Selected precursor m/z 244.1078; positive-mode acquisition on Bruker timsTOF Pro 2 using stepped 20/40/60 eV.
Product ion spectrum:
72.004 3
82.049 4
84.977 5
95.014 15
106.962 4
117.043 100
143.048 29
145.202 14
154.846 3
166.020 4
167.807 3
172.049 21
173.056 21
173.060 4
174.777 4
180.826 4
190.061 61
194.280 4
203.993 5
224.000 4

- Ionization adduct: [M+H]+
- Main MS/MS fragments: 190.061 C9H8N3O2+; 173.056 C9H7N3O+; 172.049 C9H6N3O+
- How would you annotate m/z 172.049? C9H6N3O+
- Seeing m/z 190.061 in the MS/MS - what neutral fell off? C4H6
- Neutral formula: C13H13N3O2
- Which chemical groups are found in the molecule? ester, pyridine, pyrazole
- 2D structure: C=CC(C)OC(=O)c1cccc(-n2cccn2)n1
- State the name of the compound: but-3-en-2-yl 6-(1H-pyrazol-1-yl)pyridine-2-carboxylate
